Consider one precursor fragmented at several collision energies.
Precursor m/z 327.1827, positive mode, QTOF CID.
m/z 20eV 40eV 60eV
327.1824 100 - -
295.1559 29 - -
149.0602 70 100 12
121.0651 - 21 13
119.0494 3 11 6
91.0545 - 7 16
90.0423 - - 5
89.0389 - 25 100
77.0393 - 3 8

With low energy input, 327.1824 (C18H23N4O2+) is the prominent product ion; with high energy input, 89.0389 (C7H5+) is.
- Which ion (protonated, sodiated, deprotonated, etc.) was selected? [M+H]+
- Fragment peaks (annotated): 295.1559 C17H19N4O+; 149.0602 C9H9O2+; 121.0651 C8H9O+; 119.0494 C8H7O+; 91.0545 C7H7+; 89.0389 C7H5+
- Formula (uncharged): C18H22N4O2
- Structure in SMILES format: COCc1cccc(C(=O)N2CCCN(c3ncccn3)CC2)c1
